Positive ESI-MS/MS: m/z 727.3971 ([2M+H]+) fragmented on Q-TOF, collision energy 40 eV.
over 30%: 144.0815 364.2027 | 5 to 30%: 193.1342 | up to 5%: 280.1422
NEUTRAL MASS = 363.1947
FORMULA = C22H25N3O2
RDBE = 12
SMILES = CC(C)CC(=O)Nc1ccc(NC(=O)Cc2cn(C)c3ccccc23)cc1
